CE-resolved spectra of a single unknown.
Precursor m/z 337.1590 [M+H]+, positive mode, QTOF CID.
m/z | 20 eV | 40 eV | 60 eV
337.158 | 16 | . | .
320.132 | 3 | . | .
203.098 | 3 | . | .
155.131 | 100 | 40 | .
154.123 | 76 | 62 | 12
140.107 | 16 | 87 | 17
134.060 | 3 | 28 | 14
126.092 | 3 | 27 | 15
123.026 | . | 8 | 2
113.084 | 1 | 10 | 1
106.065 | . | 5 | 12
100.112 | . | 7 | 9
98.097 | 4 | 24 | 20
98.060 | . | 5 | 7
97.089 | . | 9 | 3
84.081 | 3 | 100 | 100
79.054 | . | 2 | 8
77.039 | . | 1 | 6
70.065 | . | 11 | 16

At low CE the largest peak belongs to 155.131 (C9H17NO+); by high CE, 84.081 (C5H10N+) is largest.
fragments	155.131 C9H17NO+; 154.123 C9H16NO+; 140.107 C8H14NO+; 134.060 C8H8NO+; 126.092 C7H12NO+; 113.084 C6H11NO+; 106.065 C7H8N+; 98.097 C6H12N+
formula	C17H24N2O3S
smiles	CC(C(=O)N1CCCCCC1)S(=O)Cc1cccc(C(N)=O)c1
name	3-{[1-(azepan-1-yl)-1-oxopropane-2-sulfinyl]methyl}benzamide
